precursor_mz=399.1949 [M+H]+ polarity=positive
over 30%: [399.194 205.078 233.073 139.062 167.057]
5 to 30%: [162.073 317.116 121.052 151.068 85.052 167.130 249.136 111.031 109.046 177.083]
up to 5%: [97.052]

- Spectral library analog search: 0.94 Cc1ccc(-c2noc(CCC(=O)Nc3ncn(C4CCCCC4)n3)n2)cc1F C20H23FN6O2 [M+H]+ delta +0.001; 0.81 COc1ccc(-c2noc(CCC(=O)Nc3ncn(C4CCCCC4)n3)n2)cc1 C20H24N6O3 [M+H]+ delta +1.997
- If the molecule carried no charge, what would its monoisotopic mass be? 398.1867
- What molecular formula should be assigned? C20H23FN6O2
- Exercise: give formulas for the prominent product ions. 317.116 C14H14FN6O2+; 233.073 C12H10FN2O2+; 205.078 C11H10FN2O+; 151.068 C8H8FN2+; 85.052 C2H5N4+
- Key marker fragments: 109.046 = fluorobenzyl
- Report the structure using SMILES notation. Cc1cc(-c2noc(CCC(=O)Nc3ncn(C4CCCCC4)n3)n2)ccc1F
- Putative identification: N-(1-cyclohexyl-1H-1,2,4-triazol-3-yl)-3-[3-(4-fluoro-3-methylphenyl)-1,2,4-oxadiazol-5-yl]propanamide
- Instrument: Bruker timsTOF Pro 2
- Which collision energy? stepped 20/40/60 eV
- CCS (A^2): 197.4
